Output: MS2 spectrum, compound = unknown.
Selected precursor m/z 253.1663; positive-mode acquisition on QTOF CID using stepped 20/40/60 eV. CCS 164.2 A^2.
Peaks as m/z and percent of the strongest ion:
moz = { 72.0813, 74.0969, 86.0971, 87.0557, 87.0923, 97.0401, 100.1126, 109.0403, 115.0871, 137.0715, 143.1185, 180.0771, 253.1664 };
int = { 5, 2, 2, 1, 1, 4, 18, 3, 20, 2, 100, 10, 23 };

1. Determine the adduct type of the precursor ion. [M+H]+
2. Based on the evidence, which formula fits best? C12H20N4O2
3. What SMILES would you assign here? CCN(CC)CCNC(=O)c1nc(C2CC2)no1
4. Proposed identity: 3-cyclopropyl-N-[2-(diethylamino)ethyl]-1,2,4-oxadiazole-5-carboxamide
